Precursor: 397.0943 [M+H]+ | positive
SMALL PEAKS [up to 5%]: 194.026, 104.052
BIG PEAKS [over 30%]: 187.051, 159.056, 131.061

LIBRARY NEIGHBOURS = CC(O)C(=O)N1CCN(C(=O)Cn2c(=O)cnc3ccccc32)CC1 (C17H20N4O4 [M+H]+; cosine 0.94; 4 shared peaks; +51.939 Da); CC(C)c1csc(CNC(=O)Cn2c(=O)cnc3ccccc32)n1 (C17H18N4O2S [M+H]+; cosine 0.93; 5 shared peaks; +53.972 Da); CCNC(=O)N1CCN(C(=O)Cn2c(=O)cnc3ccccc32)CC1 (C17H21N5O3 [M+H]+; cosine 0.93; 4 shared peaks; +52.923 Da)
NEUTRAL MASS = 396.0868
FORMULA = C17H15F3N4O2S
PRECURSOR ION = C17H16F3N4O2S+
SMILES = CCC(NC(=O)Cn1c(=O)cnc2ccccc21)c1nc(C(F)(F)F)cs1
NAME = 2-(2-oxo-1,2-dihydroquinoxalin-1-yl)-N-{1-[4-(trifluoromethyl)-1,3-thiazol-2-yl]propyl}acetamide
INSTRUMENT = Bruker timsTOF Pro 2
COLLISION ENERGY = 40 eV
CCS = 180.5
